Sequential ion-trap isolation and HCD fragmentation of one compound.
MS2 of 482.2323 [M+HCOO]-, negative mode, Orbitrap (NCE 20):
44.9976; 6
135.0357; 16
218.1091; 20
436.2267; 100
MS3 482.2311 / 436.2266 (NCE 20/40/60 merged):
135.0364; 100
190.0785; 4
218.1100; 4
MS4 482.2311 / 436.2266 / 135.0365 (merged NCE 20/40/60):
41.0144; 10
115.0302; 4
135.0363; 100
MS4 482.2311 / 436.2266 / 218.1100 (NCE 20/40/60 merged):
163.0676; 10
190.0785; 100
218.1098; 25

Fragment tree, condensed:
C24H29FN7O3-, minus CH2O2 gives C23H27FN7O-
FORMULA	C23H28FN7O
SMILES	CC(C)(C)c1ccc(NC(=O)N2CCN(Cc3nnnn3-c3ccc(F)cc3)CC2)cc1
